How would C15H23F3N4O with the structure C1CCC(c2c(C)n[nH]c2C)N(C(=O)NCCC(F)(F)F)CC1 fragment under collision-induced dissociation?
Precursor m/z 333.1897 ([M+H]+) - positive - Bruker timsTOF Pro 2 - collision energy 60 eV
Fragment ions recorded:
strong	97.0766 [C5H9N2+], 98.0970 [C6H12N+], 109.0764 [C6H9N2+]
medium	79.0544 [C6H7+], 81.0705 [C6H9+], 94.0656 [C6H8N+], 114.0529 [C3H7F3N+], 135.0928
weak	77.0391 [C6H5+], 108.0806 [C7H10N+], 121.0762 [C7H9N2+], 123.0923
